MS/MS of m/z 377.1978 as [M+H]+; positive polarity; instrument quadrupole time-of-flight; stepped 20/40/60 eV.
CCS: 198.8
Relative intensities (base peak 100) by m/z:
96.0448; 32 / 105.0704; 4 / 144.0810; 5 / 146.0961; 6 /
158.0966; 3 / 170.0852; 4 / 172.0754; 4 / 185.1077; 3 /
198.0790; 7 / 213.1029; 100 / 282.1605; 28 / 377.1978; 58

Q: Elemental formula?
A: C22H24N4O2
Q: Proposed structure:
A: c1ncccc1OC1CCN(C(=O)c2cnn(-c3cc(C)ccc3C)c2C)C1
